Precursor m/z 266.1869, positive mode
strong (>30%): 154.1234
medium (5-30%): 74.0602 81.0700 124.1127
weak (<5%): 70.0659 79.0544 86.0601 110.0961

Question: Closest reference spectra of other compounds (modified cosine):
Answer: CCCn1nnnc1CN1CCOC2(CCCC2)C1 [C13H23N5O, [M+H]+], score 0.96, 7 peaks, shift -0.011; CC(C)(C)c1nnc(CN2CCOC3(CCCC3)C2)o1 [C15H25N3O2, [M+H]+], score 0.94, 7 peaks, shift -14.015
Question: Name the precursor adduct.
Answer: [M+H]+
Question: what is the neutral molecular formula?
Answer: C14H23N3O2
Question: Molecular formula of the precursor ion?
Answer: C14H24N3O2+
Question: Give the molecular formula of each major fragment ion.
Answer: 154.1234 C9H16NO+; 124.1127 C8H14N+; 86.0601 C4H8NO+; 81.0700 C6H9+; 79.0544 C6H7+; 74.0602 C3H8NO+; 70.0659 C4H8N+
Question: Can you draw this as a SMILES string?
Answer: CC(C)c1nnc(CN2CCOC3(CCCC3)C2)o1
Question: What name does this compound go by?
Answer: 9-{[5-(propan-2-yl)-1,3,4-oxadiazol-2-yl]methyl}-6-oxa-9-azaspiro[4.5]decane
Question: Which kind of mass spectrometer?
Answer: Bruker timsTOF Pro 2
Question: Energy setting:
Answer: 40 eV
Question: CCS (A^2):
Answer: 167.1
